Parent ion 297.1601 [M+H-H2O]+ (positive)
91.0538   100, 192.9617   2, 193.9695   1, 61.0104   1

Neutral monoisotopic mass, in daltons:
314.1630
Candidate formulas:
C18H22N2O3 (+1.1 ppm), C12H28Cl2N4O (-2.0 ppm), C8H20F2N8O3 (+2.4 ppm), C15H23FN2O4 (-2.5 ppm), C17H27ClO3 (-4.7 ppm); 19 CHNOPSFCl formulas within 5 ppm
What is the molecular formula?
C18H22N2O3
Fragment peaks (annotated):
91.0538 C7H7+
What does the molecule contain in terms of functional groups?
carboxylic acid; amide; nitrile; benzene ring
Tentative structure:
N#CCCN(Cc1ccccc1)C(=O)C1CCCCC1C(=O)O
Instrument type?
Orbitrap ID-X
Which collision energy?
30% (normalized)
